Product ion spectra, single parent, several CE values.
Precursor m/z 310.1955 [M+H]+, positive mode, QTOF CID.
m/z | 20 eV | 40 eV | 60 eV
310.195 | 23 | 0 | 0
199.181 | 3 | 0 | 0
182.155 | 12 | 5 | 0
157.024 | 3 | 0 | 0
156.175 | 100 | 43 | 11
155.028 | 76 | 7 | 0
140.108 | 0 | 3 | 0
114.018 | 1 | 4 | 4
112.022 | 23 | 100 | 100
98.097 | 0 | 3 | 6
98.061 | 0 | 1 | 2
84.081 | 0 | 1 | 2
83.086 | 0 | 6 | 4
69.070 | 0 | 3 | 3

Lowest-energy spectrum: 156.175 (C10H22N+) on top. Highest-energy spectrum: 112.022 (C5H6NS+) on top.
Formula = C16H27N3OS
Smiles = CC(C)CC1(C)CCN(C(=O)NC(C)c2nccs2)CC1
